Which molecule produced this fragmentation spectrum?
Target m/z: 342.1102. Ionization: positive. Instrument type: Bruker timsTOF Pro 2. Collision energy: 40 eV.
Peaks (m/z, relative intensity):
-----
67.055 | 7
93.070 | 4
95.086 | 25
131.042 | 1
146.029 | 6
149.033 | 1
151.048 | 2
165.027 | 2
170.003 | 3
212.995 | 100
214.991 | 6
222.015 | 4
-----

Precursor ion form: [M+H]+
Elemental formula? C12H18F3N3O3S
Structure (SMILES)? Cn1cc(S(=O)(=O)NCC2CCC(C)(C)O2)c(C(F)(F)F)n1
